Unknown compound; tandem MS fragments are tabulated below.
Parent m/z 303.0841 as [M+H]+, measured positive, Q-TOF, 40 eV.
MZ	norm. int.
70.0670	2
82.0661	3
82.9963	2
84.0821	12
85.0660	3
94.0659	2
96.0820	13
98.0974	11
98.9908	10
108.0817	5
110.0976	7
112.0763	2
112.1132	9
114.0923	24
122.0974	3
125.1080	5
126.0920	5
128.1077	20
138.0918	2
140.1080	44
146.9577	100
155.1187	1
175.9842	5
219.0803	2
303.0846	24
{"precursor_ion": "C12H19N2O3S2+", "fragments": "146.9577 C4H3O2S2+, 140.1080 C8H14NO+, 128.1077 C7H14NO+, 114.0923 C6H12NO+, 112.1132 C7H14N+, 98.0974 C6H12N+, 96.0820 C6H10N+, 84.0821 C5H10N+", "formula": "C12H18N2O3S2", "smiles": "O=S(=O)(NCC1CN2CCCC2CO1)c1cccs1"}
